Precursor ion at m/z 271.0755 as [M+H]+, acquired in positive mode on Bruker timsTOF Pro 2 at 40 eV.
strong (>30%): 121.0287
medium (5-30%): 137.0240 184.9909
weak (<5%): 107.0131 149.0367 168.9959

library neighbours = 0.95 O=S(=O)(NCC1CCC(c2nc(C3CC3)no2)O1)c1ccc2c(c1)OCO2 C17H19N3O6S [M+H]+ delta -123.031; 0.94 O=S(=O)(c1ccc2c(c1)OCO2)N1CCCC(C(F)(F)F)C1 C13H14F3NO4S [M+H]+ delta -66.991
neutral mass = 270.0674
formula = C11H14N2O4S
fragments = 184.9909 C7H5O4S+, 121.0287 C7H5O2+
rdbe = 6
smiles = C1CN(S(=O)(=O)c2ccc3c(c2)OCO3)CC1N
name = 1-(1,3-dioxaindane-5-sulfonyl)pyrrolidin-3-amine
